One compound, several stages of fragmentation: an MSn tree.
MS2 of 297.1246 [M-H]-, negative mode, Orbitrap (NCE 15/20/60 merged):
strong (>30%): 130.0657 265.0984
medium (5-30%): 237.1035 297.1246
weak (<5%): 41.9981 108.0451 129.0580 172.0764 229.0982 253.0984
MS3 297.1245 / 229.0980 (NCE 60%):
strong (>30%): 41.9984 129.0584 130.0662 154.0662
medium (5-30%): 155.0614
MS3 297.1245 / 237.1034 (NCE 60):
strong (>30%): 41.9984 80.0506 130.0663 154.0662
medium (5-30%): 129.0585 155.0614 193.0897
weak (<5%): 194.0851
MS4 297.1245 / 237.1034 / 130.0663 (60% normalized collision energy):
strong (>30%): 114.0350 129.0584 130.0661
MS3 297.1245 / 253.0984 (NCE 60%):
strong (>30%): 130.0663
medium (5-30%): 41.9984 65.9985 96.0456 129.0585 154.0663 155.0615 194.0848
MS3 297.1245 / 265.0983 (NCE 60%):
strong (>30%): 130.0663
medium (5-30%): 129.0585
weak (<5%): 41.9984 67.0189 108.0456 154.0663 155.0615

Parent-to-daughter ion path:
C17H17N2O3-, minus C4H4O gives C13H13N2O2-
C17H17N2O3-, minus C2H4O2 gives C15H13N2O-, minus C6H5NO gives C9H8N-
C17H17N2O3-, minus C2H4O gives C15H13N2O2-
C17H17N2O3-, minus CH4O gives C16H13N2O2-
formula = C17H18N2O3
smiles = COCC(NC(=O)c1cc2cccc(C)c2[nH]1)c1ccco1
